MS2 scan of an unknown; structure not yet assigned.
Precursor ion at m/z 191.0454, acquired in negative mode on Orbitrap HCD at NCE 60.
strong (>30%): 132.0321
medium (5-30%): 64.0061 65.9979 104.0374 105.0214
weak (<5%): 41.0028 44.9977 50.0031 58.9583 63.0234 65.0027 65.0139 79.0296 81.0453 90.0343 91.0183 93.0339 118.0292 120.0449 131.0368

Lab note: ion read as [M-H]-, so M = 191.0454 + 1.0073 = 192.0527 Da.
Of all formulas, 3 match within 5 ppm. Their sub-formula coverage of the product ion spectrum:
C7H10F2N2S -3.1 ppm, 20%
C9H8N2O3 -4.2 ppm, 99%
C9H11ClF2 +4.9 ppm, 1%
m/z 132.0321 cannot arise from C7H10F2N2S, but from C9H8N2O3 it is readily C7H4N2O-.
Highest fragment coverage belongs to C9H8N2O3, which deviates by -4.2 ppm and has RDBE 7.
Peak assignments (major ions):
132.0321 C7H4N2O-, loss of C2H3O2
104.0374 C6H4N2-, loss of C3H3O3
Substructure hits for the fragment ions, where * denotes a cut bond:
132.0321 *c1cc(O)c2cnn(*)c2c1
Our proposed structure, Cn1ncc2c(O)cc(C(=O)O)cc21, matches the formula C9H8N2O3.
